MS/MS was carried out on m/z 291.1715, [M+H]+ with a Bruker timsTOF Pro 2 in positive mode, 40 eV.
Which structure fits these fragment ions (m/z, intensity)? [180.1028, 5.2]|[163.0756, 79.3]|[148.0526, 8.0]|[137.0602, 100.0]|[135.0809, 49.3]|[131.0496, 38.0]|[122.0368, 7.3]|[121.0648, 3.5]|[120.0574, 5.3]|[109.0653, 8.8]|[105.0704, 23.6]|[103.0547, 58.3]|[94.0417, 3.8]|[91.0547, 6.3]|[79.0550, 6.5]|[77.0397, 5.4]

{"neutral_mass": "290.1630", "diagnostic_ions": "91.0547 = benzyl/tropylium; 77.0397 = phenyl", "formula": "C16H22N2O3", "groups": "methoxy, urea, benzene ring", "smiles": "COc1cccc2c1OCC(NC(=O)NC1CCCC1)C2"}
